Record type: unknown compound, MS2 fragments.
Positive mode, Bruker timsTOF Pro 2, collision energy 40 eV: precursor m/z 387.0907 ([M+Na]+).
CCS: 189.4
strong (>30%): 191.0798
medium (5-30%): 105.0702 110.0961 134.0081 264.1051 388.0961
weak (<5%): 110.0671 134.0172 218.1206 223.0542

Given [M+Na]+, one obtains M = 387.0907 - 22.9892 = 364.1015 Da.
131 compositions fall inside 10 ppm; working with C16H20N4O2S2 (-3.5 ppm; RDBE 9).
Main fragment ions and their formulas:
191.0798 C8H12N2NaO2+, loss of C8H8N2S2
110.0961 C7H12N+, loss of C9H8N3NaO2S2
Annotation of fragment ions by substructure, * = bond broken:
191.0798 *CCC(=O)NC1CCCNC1=O
Annotation: Cc1sc2ncnc(SCCC(=O)NC3CCCNC3=O)c2c1C, C16H20N4O2S2
